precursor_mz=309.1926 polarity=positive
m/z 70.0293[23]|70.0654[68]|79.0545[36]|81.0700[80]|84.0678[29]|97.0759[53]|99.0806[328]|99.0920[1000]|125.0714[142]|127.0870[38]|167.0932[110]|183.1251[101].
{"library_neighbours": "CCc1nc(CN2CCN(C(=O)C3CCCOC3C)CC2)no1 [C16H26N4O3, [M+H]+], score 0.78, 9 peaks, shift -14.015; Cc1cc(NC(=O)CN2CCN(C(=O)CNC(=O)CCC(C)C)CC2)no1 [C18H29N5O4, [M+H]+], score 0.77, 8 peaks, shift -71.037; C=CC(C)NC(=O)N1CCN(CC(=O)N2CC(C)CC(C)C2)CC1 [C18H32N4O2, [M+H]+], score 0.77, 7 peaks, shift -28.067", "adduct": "[M+H]+", "candidate_formulas": "C15H24N4O3 (+1.6 ppm), C15H24F4N2 (-7.3 ppm), C12H28N4O3S (-9.4 ppm); 14 CHNOPSFCl formulas within 10 ppm", "formula": "C15H24N4O3", "precursor_ion": "C15H25N4O3+", "fragments": "125.0714 C6H9N2O+, 99.0920 C5H11N2+, 99.0806 C6H11O+", "groups": "amide, tertiary amine, piperazine", "smiles": "Cc1nc(CN2CCN(C(=O)C3CCCOC3C)CC2)no1", "instrument": "Bruker timsTOF Pro 2", "collision_energy": "40 eV", "ccs": "173.3"}
